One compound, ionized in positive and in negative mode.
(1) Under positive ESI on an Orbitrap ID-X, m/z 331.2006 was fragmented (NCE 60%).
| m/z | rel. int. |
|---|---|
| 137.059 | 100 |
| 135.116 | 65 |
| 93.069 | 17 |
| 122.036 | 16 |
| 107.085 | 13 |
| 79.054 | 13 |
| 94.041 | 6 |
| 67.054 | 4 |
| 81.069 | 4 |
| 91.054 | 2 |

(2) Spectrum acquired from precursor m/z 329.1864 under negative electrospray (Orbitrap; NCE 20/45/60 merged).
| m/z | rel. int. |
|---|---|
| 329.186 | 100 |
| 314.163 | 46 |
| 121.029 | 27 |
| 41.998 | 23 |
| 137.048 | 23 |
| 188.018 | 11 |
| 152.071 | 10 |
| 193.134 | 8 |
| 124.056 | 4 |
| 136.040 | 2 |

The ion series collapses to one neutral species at 330.1933 from 331.2006 as [M+H]+, 330.1937 from 329.1864 as [M-H]-.
Formula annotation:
C19H26N2O3
Write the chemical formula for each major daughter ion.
from the [M-H]- precursor, 314.163 C18H22N2O3-, 152.071 C8H10NO2-, 137.048 C7H7NO2-, 121.029 C7H5O2-, 41.998 CNO-
Compound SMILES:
COc1ccc(CNC(=O)NC23CC4CC(CC(C4)C2)C3)cc1O
